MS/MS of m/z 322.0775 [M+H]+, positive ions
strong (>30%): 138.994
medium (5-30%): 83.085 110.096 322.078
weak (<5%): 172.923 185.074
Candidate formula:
C15H16ClN3OS
Major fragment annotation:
138.994 C7H4ClO+; 83.085 C6H11+
What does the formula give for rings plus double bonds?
9
Compound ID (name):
4-chloro-N-(5-cyclohexyl-1,3,4-thiadiazol-2-yl)benzamide
Connectivity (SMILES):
C1CCCC(c2nnc(NC(=O)c3ccc(Cl)cc3)s2)C1
Instrument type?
Orbitrap ID-X
Collision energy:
NCE 45%
